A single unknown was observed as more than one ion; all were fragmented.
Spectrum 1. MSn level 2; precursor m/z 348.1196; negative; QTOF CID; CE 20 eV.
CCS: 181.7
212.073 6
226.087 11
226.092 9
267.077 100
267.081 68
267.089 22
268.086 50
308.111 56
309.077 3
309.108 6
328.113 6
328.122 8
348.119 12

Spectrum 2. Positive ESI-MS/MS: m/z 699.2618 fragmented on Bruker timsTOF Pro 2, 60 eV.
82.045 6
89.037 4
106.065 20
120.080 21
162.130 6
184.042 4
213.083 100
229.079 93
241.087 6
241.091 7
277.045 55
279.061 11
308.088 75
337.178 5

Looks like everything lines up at 349.1269 from 348.1196 as [M-H]-, 349.1273 from 699.2618 as [2M+H]+ neutral.
FORMULA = C14H21F2N3O3S
FRAGMENTS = from the [2M+H]+ precursor, 308.088 C11H16F2N3O3S+, 277.045 C10H11F2N2O3S+, 213.083 C10H11F2N2O+, 106.065 C7H8N+, 82.045 C2H6F2N+
SMILES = CC(C)N(C)S(=O)(=O)c1ccc(CNC(=O)NCC(F)F)cc1
